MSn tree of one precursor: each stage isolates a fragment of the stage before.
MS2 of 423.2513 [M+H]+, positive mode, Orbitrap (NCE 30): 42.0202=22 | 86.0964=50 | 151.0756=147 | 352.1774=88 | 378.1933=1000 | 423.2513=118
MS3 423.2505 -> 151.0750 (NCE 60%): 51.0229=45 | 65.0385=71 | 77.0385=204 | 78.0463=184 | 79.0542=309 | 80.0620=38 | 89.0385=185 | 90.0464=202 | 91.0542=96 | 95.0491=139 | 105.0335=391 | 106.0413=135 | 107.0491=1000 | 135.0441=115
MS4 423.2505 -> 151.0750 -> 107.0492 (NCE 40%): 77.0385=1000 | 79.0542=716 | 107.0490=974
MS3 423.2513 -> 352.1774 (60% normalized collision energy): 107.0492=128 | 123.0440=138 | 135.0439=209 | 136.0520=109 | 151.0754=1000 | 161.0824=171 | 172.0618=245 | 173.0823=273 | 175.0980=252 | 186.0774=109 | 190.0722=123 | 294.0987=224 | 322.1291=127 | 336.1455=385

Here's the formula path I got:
C23H31N6O2+ -(C14H20N6)-> C9H11O2+ -(C2H4O)-> C7H7O+
C23H31N6O2+ -(C4H9N)-> C19H22N5O2+
FORMULA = C23H30N6O2
SMILES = c1nc2c(c(C)c(C)n2CCCN(C)C)c2nc(Cc3ccc(OC)c(OC)c3)nn12
